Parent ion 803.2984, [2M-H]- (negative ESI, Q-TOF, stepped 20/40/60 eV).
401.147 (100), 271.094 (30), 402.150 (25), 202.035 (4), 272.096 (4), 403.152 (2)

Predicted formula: C18H17F3N8
Structure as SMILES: FC(F)(F)c1cc(N2CCN(Cc3nc4ccccc4[nH]3)CC2)n2ncnc2n1
Common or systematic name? 2-({4-[5-(trifluoromethyl)-[1,2,4]triazolo[1,5-a]pyrimidin-7-yl]piperazin-1-yl}methyl)-1H-1,3-benzodiazole
